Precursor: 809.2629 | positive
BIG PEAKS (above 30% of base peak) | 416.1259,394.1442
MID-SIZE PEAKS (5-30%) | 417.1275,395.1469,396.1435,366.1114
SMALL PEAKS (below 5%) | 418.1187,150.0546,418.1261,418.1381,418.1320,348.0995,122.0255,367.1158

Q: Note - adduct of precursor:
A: [2M+Na]+
Q: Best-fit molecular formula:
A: C18H23N3O5S
Q: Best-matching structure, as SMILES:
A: CCOc1ccc(NC(=O)c2cccnc2OCC)cc1S(=O)(=O)N(C)C
Q: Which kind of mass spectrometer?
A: Bruker timsTOF Pro 2
Q: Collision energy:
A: 40 eV
Q: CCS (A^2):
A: 274.7
